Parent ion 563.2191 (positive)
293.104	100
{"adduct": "[2M+Na]+", "formula": "C11H18N4O2S", "fragments": "293.104 C11H18N4NaO2S+", "instrument": "Bruker timsTOF Pro 2", "collision_energy": "20 eV", "ccs": "234.6"}
